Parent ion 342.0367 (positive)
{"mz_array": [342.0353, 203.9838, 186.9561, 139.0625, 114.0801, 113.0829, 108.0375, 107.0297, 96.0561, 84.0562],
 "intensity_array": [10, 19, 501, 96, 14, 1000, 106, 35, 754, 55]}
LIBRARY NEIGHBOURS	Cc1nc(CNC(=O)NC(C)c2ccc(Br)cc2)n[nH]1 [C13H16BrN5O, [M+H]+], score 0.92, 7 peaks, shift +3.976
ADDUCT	[M+H]+
FORMULA	C12H13BrFN5O
FRAGMENTS	186.9561 C7H5BrF+, 139.0625 C5H7N4O+, 113.0829 C4H9N4+, 108.0375 C7H5F+, 107.0297 C7H4F+, 96.0561 C4H6N3+, 84.0562 C3H6N3+
NAME	1-[(2-bromo-4-fluorophenyl)methyl]-3-[(3-methyl-1H-1,2,4-triazol-5-yl)methyl]urea
SMILES	Fc1ccc(CNC(=O)NCc2nc(C)n[nH]2)c(Br)c1
INSTRUMENT	Bruker timsTOF Pro 2
COLLISION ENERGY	stepped 20/40/60 eV
CCS	170.5
